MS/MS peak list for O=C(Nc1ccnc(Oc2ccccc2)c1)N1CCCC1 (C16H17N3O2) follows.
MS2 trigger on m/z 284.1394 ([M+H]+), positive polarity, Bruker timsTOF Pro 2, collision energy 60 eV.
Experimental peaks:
+++ (30-100%): 119.024 [C6H3N2O+], 77.039 [C6H5+], 137.035 [C6H5N2O2+], 91.029 [C5H3N2+], 213.066 [C12H9N2O2+] | ++ (5-30%): 115.055, 143.073 [C10H9N+], 140.050 [C10H6N+], 185.071 [C11H9N2O+], 76.018 [C5H2N+], 104.050, 130.066
